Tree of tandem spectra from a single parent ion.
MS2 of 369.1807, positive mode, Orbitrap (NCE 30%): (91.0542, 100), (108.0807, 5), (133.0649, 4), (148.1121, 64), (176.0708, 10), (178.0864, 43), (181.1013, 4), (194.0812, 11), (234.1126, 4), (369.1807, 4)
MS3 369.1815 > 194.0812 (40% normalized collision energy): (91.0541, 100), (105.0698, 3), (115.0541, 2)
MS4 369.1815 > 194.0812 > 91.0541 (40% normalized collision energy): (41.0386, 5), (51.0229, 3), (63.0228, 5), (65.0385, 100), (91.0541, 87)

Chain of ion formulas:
C21H25N2O4+ -(C11H13NO)-> C10H12NO3+ -(C3H5NO3)-> C7H7+
{"adduct": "[M+H]+", "formula": "C21H24N2O4", "class": "Ethers", "name": "N~4~,N~5~-dibenzyl-2,2-dimethyl-1,3-dioxolane-4,5-dicarboxamide", "smiles": "CC1(C)OC(C(=O)NCc2ccccc2)C(C(=O)NCc2ccccc2)O1"}
